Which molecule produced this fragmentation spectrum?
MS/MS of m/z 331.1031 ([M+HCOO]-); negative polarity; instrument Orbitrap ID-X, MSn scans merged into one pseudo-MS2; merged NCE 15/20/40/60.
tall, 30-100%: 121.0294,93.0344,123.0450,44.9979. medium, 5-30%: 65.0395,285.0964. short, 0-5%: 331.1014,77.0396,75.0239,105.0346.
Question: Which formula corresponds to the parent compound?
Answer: C13H18O7
Question: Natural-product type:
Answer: Shikimates and Phenylpropanoids / Phenolic acids (C6-C1)
Question: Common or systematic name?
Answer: salicin
Question: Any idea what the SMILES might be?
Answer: OCc1ccccc1OC1OC(CO)C(O)C(O)C1O
Question: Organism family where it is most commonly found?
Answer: Salicaceae
